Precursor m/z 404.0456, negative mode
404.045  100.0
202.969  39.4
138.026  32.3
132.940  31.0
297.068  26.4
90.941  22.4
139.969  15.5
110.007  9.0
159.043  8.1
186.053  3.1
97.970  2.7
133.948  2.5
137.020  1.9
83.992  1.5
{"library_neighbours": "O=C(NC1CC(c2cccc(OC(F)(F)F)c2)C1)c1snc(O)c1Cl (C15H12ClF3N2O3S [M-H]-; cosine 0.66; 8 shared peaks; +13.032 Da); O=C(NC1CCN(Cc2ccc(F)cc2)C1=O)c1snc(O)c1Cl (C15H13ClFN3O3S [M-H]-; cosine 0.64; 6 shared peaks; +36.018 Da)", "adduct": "[M-H]-", "formula": "C16H15ClF3N3O2S", "fragments": "202.969 C6H4ClN2O2S-; 159.043 C8H6F3-; 132.940 C3ClNOS-", "smiles": "C(c1ccc(C(F)(F)F)cc1)N1CCC(NC(=O)c2snc(O)c2Cl)C1", "instrument": "Bruker timsTOF Pro 2", "collision_energy": "40 eV", "ccs": "199.8"}
